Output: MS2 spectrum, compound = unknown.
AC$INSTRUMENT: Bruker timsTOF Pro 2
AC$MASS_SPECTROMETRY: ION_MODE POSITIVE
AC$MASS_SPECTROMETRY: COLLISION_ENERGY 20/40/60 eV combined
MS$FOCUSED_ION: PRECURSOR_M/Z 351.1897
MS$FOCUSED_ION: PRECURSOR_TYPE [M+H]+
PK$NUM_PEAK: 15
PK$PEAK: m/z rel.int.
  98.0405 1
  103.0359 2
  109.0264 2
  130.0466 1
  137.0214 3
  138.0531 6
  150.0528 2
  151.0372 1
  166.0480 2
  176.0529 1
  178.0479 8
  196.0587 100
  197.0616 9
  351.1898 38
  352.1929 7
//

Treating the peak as [M+H]+ leaves a neutral of 351.1897 - 1.0073 = 350.1824 Da.
Formula: C16H25F3N2O3, +2.0 ppm, RDBE 4 (one of 44 candidates at 10 ppm).
The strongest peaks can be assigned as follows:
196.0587 C7H9F3NO2+, loss of C9H17NO
178.0479 C7H7F3NO+, loss of C9H19NO2
138.0531 C5H7F3N+, loss of C11H19NO3
137.0214 C5H4F3O+, loss of C11H22N2O2
Best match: C(=O)(CN1CC(C(=O)O)C(C(F)(F)F)C1)NCCC1CCCCC1 [C16H25F3N2O3]
